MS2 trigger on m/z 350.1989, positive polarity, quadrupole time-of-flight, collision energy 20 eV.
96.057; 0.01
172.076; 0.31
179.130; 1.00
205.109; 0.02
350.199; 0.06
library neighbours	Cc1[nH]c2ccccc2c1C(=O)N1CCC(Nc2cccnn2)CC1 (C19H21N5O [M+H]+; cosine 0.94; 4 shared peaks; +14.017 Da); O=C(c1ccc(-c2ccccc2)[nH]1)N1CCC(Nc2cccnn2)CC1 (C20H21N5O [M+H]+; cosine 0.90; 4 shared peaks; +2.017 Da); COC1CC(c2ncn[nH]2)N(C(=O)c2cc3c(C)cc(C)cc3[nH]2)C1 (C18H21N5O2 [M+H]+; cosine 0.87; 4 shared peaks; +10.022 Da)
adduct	[M+H]+
formula	C20H23N5O
precursor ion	C20H24N5O+
fragments	179.130 C9H15N4+, 172.076 C11H10NO+
smiles	c1ccc(NC2CCN(C(=O)c3c[nH]c4c(CC)cccc34)CC2)nn1
name	N-[1-(7-ethyl-1H-indole-3-carbonyl)piperidin-4-yl]pyridazin-3-amine
